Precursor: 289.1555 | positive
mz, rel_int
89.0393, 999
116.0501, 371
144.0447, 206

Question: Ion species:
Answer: [M+H]+
Question: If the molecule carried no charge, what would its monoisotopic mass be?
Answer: 288.1474
Question: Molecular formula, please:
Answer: C16H20N2O3
Question: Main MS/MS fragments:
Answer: 144.0447 C9H6NO+, 116.0501 C8H6N+
Question: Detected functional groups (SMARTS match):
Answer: ester; amide; methoxy; benzene ring; indole
Question: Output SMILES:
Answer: c1cccc2cc(C(=O)NC(CC(C)C)C(=O)OC)[nH]c12
Question: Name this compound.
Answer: methyl 2-[(1H-indol-2-yl)formamido]-4-methylpentanoate
Question: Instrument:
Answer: Bruker timsTOF Pro 2
Question: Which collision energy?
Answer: 60 eV
Question: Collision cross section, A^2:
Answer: 170.6
